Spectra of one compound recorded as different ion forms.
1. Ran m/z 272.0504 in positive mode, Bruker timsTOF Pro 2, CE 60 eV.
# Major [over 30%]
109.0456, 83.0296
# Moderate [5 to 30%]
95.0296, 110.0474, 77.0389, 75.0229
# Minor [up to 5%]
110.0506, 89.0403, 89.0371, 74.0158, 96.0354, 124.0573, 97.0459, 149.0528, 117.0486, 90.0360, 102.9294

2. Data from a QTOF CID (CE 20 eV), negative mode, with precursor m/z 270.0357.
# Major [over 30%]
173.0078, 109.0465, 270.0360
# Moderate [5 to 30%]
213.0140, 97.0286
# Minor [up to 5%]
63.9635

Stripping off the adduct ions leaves 271.0431 from 272.0504 as [M+H]+; 271.0430 from 270.0357 as [M-H]-.
Q: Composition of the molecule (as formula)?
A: C10H10FN3O3S
Q: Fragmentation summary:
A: from the [M+H]+ precursor, 109.0456 C7H6F+; 95.0296 C6H4F+; 77.0389 C6H5+; 75.0229 C6H3+
Q: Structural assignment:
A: Cc1nc(NS(=O)(=O)Cc2cccc(F)c2)no1
